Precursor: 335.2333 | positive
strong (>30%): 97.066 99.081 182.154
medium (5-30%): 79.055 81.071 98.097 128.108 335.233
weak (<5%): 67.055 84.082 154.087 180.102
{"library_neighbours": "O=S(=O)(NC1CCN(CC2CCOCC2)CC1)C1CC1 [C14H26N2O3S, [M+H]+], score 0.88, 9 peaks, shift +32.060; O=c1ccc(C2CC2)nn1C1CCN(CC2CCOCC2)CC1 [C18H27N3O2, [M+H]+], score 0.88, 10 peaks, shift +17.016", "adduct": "[M+H]+", "formula": "C19H30N2O3", "fragments": "182.154 C11H20NO+; 128.108 C7H14NO+; 99.081 C6H11O+; 98.097 C6H12N+; 97.066 C6H9O+; 81.071 C6H9+; 79.055 C6H7+", "groups": "methoxy, tertiary amine, aniline nitrogen, benzene ring, piperidine", "smiles": "COc1cc(NC2CCN(CC3CCOCC3)CC2)cc(OC)c1", "instrument": "Bruker timsTOF Pro 2", "collision_energy": "40 eV", "ccs": "186.8"}
